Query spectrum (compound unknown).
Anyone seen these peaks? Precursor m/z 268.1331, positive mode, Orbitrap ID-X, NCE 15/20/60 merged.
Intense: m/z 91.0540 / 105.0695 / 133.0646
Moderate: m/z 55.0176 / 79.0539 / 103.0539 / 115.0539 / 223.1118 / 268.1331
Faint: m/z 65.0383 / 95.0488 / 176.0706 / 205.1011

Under [M+H]+, neutral M equals 268.1331 - 1.0073 = 267.1258 Da.
Q: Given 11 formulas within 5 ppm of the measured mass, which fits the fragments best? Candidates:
C17H17NO2 -0.4 ppm, 100%
C12H18ClN5 +2.8 ppm, 86%
C14H18FNO3 -4.7 ppm, 100%
Candidate C17H17NO2 preferred (-0.4 ppm, RDBE 10); candidates such as C14H18FNO3 achieve the same coverage only with more heteroatom kinds.
The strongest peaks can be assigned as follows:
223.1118 C16H15O+, loss of formamide (or NH3 + CO) (CH3NO)
176.0706 C10H10NO2+, loss of toluene (C7H8)
133.0646 C9H9O+, loss of C8H9NO
115.0539 C9H7+, loss of C8H11NO2
105.0695 C8H9+, loss of C9H9NO2
103.0539 C8H7+, loss of C9H11NO2
91.0540 C7H7+, loss of C10H11NO2; benzyl/tropylium
79.0539 C6H7+, loss of C11H11NO2
55.0176 C3H3O+, loss of C14H15NO
Taken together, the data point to c1cccc(CNC(=O)C2OCCc3ccccc32)c1 (C17H17NO2).
